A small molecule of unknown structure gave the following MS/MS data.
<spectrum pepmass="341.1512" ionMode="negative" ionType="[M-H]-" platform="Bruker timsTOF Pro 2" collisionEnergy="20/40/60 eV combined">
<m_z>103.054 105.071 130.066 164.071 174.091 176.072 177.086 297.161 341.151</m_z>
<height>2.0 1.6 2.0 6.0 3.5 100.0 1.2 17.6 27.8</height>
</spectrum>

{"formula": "C19H22N2O4", "smiles": "Cc1noc(C)c1C(C)CC(=O)N1Cc2ccccc2CC1C(=O)O"}
